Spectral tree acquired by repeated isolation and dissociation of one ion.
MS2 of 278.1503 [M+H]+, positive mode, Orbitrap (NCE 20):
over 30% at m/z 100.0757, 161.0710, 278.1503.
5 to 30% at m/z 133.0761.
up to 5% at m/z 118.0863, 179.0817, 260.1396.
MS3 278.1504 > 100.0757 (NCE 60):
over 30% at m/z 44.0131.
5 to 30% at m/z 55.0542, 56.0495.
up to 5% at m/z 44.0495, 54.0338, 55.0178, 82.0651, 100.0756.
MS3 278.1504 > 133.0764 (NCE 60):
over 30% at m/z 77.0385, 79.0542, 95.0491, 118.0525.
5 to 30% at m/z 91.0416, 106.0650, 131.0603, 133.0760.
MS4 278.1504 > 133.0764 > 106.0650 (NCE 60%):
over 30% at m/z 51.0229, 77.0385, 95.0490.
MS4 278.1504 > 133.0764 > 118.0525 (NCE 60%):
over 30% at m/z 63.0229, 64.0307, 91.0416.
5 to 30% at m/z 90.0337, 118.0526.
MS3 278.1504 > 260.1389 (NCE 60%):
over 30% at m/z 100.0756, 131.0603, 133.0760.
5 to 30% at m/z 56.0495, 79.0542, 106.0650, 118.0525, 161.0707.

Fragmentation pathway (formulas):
C14H20N3O3+ -(C9H10N2O2)-> C5H10NO+
C14H20N3O3+ -(C6H11NO3)-> C8H9N2+ -(CHN)-> C7H8N+
C14H20N3O3+ -(C6H11NO3)-> C8H9N2+ -(CH3)-> C7H6N2+
C14H20N3O3+ -(H2O)-> C14H18N3O2+
Formula	C14H19N3O3
Smiles	O=C(O)CCCCNC(=O)C1CCc2ncncc2C1
